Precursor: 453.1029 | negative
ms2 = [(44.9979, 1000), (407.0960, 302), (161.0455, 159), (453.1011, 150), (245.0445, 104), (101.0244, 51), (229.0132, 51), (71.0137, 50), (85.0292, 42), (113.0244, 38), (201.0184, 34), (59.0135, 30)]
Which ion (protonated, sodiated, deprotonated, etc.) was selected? [M+HCOO]-
Deduce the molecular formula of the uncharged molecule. C19H20O10
Fragment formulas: 407.0960 C19H19O10-, 245.0445 C13H9O5-, 161.0455 C6H9O5-, 101.0244 C4H5O3-, 44.9979 CHO2-
Natural-product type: Polyketides / Chromanes
Translate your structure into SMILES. COc1c2ccoc2cc2oc(COC3OC(CO)C(O)C(O)C3O)cc(=O)c12
Record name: Khelloside
Which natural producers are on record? Ammi visnaga
Instrument: Orbitrap ID-X
CE: stepped or merged NCE 15/20/60
